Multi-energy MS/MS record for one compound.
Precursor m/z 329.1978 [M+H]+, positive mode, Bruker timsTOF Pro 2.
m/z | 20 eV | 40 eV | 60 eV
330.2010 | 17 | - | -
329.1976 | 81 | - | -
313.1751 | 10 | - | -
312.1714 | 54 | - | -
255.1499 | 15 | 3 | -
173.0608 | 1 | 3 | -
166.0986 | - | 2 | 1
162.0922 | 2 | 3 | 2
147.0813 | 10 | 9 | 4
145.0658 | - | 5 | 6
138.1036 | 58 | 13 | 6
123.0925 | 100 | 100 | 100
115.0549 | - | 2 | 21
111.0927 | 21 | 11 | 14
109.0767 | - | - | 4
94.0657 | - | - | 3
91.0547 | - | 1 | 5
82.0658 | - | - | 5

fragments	312.1714 C18H22N3O2+; 147.0813 C10H11O+; 138.1036 C7H12N3+; 123.0925 C7H11N2+; 115.0549 C9H7+; 111.0927 C6H11N2+
formula	C18H24N4O2
smiles	c1ccc(OC)c2c1C(N)(C(=O)NCc1c(C)nn(C)c1C)CC2
